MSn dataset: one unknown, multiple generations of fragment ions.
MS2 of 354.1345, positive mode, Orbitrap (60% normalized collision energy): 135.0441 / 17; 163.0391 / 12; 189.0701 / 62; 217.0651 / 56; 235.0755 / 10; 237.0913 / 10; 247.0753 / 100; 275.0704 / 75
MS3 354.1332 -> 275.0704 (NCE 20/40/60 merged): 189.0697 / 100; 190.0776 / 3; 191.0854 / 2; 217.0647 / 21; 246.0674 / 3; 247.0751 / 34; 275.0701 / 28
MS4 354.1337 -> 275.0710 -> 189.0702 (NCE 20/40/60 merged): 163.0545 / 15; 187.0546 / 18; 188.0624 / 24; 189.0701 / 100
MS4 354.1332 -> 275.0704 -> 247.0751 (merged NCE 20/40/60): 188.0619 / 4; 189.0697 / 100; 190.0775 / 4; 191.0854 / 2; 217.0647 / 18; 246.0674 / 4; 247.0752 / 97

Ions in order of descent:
C20H20NO5+ -(C2H9NO2)-> C18H11O3+ -(CO)-> C17H11O2+
adduct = [M+H]+
formula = C20H19NO5
class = Benzophenanthridine alkaloids / Hexahydrobenzophenanthridine alkaloids
np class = Alkaloids / Tyrosine alkaloids
smiles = CN1Cc2c(ccc3c2OCO3)C2C(O)Cc3cc4c(cc3C21)OCO4
name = Chelidonine
